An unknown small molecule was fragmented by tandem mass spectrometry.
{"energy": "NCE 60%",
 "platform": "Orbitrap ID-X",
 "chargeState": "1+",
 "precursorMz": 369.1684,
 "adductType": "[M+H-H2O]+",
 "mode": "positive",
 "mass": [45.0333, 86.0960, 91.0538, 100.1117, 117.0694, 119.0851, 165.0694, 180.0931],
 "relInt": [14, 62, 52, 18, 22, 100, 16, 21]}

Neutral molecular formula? C22H26O6. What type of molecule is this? Organoheterocyclic compounds / Isocoumarans. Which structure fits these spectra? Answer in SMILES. CCc1ccc(Cc2ccc3c(c2)C2(OC3)OC(CO)C(O)C(O)C2O)cc1. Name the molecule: Tofogliflozin.
